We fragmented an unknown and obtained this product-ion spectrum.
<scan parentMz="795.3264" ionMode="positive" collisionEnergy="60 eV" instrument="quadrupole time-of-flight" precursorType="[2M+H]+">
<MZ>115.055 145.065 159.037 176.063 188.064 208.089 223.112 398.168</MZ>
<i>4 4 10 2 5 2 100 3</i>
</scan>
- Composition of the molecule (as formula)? C22H21F2N3O2
- What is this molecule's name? 2-[1-(2,2-difluoroethyl)-1H-pyrazole-3-carbonyl]-7-methoxy-3-phenyl-1,2,3,4-tetrahydroisoquinoline
- Suggested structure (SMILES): COc1ccc2c(c1)CN(C(=O)c1ccn(CC(F)F)n1)C(c1ccccc1)C2
